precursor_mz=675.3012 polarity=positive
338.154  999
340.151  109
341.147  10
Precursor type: [2M+H]+
Determine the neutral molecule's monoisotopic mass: 337.1460
Molecular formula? C16H23N3O3S
Which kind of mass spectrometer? Bruker timsTOF Pro 2
Collision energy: 20 eV
CCS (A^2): 248.6
